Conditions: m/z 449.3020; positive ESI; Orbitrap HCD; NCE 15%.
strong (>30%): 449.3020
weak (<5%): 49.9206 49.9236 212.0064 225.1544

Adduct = [M+H]+
Neutral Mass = 448.2951
Formula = C26H36N6O
